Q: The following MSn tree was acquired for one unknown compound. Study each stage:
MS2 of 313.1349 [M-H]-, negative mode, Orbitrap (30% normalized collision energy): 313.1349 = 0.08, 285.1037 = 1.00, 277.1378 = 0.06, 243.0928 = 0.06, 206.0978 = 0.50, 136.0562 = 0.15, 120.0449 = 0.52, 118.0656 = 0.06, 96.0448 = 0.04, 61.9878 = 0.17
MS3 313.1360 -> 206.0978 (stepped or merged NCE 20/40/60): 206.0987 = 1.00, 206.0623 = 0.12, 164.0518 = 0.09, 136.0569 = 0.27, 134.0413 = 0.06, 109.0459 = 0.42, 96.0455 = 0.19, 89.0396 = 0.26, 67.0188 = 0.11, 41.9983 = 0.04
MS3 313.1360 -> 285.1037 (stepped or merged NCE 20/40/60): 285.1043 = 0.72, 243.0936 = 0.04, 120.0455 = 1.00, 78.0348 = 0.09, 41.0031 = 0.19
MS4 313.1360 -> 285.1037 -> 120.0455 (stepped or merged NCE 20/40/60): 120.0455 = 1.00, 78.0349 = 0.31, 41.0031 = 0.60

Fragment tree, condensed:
C18H18FN2O2- -(C2H4)-> C16H14FN2O2- -(C9H8FNO)-> C7H6NO-
- Suggest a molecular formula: C18H19FN2O2
- Proposed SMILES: Cc1ccc(CNC(=O)C2CCOC2c2ccncc2)cc1F
